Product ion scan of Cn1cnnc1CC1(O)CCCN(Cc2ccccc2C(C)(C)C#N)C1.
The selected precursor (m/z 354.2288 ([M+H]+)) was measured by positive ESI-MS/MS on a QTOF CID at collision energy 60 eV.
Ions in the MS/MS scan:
158.0972 100
143.0733 81
131.0858 57
117.0576 22
116.0580 29
115.0545 33
98.0712 15
91.0544 45
CCS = 181.4
